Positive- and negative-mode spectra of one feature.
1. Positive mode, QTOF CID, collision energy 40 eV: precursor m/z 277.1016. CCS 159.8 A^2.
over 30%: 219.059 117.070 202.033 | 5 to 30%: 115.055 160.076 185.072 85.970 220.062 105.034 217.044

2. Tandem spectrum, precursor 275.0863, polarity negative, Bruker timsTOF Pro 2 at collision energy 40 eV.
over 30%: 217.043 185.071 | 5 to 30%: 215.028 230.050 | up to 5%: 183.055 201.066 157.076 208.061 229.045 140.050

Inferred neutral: 276.0943 from 277.1016 as [M+H]+; 276.0936 from 275.0863 as [M-H]-
1. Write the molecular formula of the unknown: C14H16N2O2S
2. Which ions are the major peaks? from the [M-H]- precursor, 230.050 C12H10N2OS-, 217.043 C11H9N2OS-, 215.028 C11H7N2OS-, 185.071 C11H9N2O-, 183.055 C11H7N2O-
3. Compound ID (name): 2-[(3-hydroxypropyl)sulfanyl]-5-methyl-6-phenyl-1,4-dihydropyrimidin-4-one
4. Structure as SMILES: Cc1c(-c2ccccc2)[nH]c(SCCCO)nc1=O
